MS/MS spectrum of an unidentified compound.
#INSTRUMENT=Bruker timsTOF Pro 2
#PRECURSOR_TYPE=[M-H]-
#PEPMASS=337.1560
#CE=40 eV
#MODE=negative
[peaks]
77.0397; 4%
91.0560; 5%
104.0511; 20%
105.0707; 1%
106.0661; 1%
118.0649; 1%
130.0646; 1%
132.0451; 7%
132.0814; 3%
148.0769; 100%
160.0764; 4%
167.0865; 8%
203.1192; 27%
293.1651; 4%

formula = C20H22N2O3
groups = carboxylic acid; amide; tertiary amine; benzene ring; pyrrolidine
smiles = O=C(O)c1ccc(CNC(=O)C2CCCN2Cc2ccccc2)cc1
name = 4-{[(1-benzylpyrrolidin-2-yl)formamido]methyl}benzoic acid
